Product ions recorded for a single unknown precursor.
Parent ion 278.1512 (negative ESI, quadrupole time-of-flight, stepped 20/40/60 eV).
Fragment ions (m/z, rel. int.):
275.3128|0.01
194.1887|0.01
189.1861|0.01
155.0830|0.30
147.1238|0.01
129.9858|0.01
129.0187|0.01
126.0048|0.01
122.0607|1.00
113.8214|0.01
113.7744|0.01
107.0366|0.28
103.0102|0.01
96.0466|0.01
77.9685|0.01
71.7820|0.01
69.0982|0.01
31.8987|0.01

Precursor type [M-H]-; M(neutral) = 278.1512 + 1.0073 = 279.1585 Da.
10 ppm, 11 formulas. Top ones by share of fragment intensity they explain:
C14H21N3O3 +0.7 ppm, 91%
C8H22N7O2P +4.4 ppm, 75%
C12H18FN7 -8.2 ppm, 74%
C12H20F3N3O +9.4 ppm, 75%
The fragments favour C14H21N3O3 (+0.7 ppm; RDBE 6).
MS2 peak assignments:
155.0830 C7H11N2O2-, loss of C7H9NO
122.0607 C7H8NO-, loss of C7H12N2O2
107.0366 C6H5NO-, loss of C8H15N2O2
Fragment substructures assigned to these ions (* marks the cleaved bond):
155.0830 *C(=O)CN(CC(N)=O)C(C)C
122.0607 *Nc1cccc(OC)c1
107.0366 *Nc1cccc(O*)c1
The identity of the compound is COc1cccc(NC(=O)CN(CC(N)=O)C(C)C)c1, formula C14H21N3O3.
